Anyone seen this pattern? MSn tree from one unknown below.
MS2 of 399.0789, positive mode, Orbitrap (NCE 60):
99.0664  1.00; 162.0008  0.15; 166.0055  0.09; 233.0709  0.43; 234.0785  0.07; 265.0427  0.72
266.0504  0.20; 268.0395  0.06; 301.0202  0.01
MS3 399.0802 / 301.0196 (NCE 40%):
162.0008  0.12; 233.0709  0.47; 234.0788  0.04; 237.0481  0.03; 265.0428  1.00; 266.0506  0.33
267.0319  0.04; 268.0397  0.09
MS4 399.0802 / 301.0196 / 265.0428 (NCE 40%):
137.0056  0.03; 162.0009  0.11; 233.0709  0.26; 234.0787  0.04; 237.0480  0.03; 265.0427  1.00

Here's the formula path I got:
C18H16ClN6OS+, minus C3H6N4 gives C15H10ClN2OS+, minus ClH gives C15H9N2OS+
adduct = [M+H]+
formula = C18H15ClN6OS
smiles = c1cccc(-n2c(CSc3nnc(C)n3N)nc3ccccc3c2=O)c1Cl
